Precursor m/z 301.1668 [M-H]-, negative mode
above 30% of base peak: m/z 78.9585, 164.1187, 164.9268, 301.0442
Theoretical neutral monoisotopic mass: 302.1743. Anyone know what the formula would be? C16H22N4O2. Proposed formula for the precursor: C16H21N4O2-. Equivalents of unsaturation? 8. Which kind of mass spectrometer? Orbitrap ID-X. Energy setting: 30% (normalized).
